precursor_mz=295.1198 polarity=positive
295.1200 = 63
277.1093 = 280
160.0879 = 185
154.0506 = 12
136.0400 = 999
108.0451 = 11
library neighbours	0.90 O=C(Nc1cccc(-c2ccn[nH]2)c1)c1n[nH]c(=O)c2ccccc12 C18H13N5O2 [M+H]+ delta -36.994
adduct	[M+H]+
formula	C16H14N4O2
fragments	277.1093 C16H13N4O+; 160.0879 C9H10N3+; 136.0400 C7H6NO2+
smiles	Cc1ccc(C(=O)Nc2ccc(-c3cc[nH]n3)cc2)c(=O)[nH]1
instrument	Bruker timsTOF Pro 2
collision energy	20 eV
ccs	171.7
